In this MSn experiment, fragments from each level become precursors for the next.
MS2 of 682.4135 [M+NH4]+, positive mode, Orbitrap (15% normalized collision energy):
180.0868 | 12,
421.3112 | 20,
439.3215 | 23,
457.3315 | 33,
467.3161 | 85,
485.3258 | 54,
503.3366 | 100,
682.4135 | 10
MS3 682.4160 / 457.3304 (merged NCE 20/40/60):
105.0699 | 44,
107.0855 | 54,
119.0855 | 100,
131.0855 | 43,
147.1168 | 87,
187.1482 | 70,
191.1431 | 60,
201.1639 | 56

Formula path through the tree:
C36H60NO11+, minus C7H15NO7 gives C29H45O4+
What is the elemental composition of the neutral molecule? C36H56O11
SMILES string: CC1CCC2(C(=O)OC3OC(CO)C(O)C(O)C3O)CCC3(C)C(=CCC4C5(C)CCC(O)C(C)(C(=O)O)C5CCC43C)C2C1(C)O
Identify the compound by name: Ilexsaponin A1
Documented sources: Ilex pubescens, Ilex rotunda and 7 more
